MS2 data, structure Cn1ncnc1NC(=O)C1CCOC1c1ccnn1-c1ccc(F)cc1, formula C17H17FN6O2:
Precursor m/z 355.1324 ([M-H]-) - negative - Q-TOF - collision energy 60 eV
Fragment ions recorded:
+++ [>30%]:
97.0519 [C3H5N4-], 134.0416
++ [5-30%]:
82.0280, 148.0561, 165.0455 [C11H5N2-], 185.0514 [C11H6FN2-]
+ [<5%]:
110.0397, 114.0350, 158.0407 [C10H5FN-], 165.0494, 174.0719, 201.0829 [C12H10FN2-]
